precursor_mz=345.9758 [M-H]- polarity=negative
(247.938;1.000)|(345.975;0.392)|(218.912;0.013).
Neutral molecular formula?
C12H14BrNO4S
Key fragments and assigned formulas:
247.938 C7H7BrNO2S-
Structure, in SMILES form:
c1(S(=O)(=O)N(C)C2CC(C(=O)O)C2)ccc(Br)cc1
Which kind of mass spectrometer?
Bruker timsTOF Pro 2
Collision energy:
20 eV
Collision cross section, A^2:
173.3
